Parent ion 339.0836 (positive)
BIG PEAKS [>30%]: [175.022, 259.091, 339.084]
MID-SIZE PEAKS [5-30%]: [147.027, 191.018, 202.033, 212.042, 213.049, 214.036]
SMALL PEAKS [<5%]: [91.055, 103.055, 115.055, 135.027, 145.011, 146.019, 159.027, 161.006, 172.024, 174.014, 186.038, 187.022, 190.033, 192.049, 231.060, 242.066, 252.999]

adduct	[M+H]+
candidate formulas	C15H18N2O3S2 (+1.3 ppm), C12H19FN2O4S2 (-2.1 ppm), C10H19ClF3N2O3P (-3.2 ppm), C10H20ClFO9 (-4.9 ppm), C7H21Cl2N6O3P (-7.9 ppm); 107 CHNOPSFCl formulas within 10 ppm
formula	C15H18N2O3S2
smiles	CS(=O)(=O)Cc1c(C(=O)N2CCC(N)C2)sc2ccccc12
name	1-[3-(methanesulfonylmethyl)-1-benzothiophene-2-carbonyl]pyrrolidin-3-amine
instrument	Bruker timsTOF Pro 2
collision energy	stepped 20/40/60 eV
ccs	173.9
